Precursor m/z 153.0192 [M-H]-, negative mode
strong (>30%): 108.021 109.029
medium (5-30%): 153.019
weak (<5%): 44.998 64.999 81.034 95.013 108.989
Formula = C7H6O4
Fragments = 109.029 C6H5O2-; 108.021 C6H4O2-
Neutral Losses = CO2 (carbon dioxide) to 109.029
Np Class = Shikimates and Phenylpropanoids / Phenolic acids (C6-C1)
Smiles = O=C(O)c1cc(O)ccc1O
Name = 2,5-DIHYDROXYBENZOIC ACID
Reported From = Salvia officinalis, Vitis vinifera, Scrophularia frutescens, Salvia rosmarinus and others
Instrument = Orbitrap ID-X, MSn scans merged into one pseudo-MS2
Collision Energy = merged NCE 20/30/40/60
